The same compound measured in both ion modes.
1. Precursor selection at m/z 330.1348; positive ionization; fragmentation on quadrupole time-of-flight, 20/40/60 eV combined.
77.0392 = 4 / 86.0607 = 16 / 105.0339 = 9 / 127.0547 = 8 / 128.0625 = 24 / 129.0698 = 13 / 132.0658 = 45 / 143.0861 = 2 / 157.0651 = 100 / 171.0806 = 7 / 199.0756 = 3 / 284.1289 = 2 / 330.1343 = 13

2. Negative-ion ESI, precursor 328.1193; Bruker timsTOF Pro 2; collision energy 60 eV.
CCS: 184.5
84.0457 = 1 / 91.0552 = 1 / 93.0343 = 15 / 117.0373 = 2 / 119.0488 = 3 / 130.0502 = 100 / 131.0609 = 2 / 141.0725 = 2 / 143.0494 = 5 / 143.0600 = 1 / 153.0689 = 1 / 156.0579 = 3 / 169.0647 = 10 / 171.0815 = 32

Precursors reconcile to 329.1275 from 330.1348 as [M+H]+; 329.1266 from 328.1193 as [M-H]-.
Q: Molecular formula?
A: C18H19NO5
Q: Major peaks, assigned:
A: from the [M-H]- precursor, 171.0815 C12H11O-; 169.0647 C12H9O-; 143.0494 C10H7O-; 130.0502 C5H8NO3-; 93.0343 C6H5O-
Q: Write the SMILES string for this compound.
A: O=C(O)C1CN(C(=O)CCc2ccc(-c3ccccc3)o2)CCO1
